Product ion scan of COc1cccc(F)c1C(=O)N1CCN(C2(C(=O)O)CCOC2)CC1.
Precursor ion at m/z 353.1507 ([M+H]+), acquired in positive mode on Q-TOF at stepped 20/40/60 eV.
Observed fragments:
| m/z | rel. int. |
|---|---|
| 95.0298 | 3 |
| 97.0455 | 3 |
| 110.0168 | 10 |
| 138.0116 | 11 |
| 153.0353 | 100 |
| 155.1184 | 2 |
| 307.1463 | 3 |
| 353.1518 | 23 |
Collision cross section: 181.6
